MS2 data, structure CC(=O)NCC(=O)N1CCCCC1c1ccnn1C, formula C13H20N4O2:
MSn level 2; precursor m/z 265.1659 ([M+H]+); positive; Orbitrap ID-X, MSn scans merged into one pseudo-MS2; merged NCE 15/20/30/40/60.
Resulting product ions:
42.0339 <4>
56.0495 <4>
67.0542 <11>
70.0651 <10>
83.0604 <17>
84.0808 <7>
95.0604 <36>
97.0760 <6>
100.0393 <6>
108.0808 <4>
109.0761 <4>
121.0761 <6>
149.1073 <100>
166.1339 <62>
223.1555 <39>
265.1659 <97>
